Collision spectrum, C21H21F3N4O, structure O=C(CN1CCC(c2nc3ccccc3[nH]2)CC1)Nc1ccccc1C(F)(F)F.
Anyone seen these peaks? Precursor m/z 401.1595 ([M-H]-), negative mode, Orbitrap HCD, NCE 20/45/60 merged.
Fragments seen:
143.0607   59 = C9H7N2-
157.0523   75
160.0370   684 = C7H5F3N-
169.0762   176 = C11H9N2-
171.0554   77
212.1182   974 = C13H14N3-
341.1397   106 = C21H17N4O-
401.1595   1000
